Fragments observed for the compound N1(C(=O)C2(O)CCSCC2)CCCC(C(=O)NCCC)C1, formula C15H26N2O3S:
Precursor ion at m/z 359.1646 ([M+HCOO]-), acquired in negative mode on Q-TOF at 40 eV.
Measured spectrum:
100.077 5
115.022 5
140.109 3
160.044 29
169.135 100
197.129 6
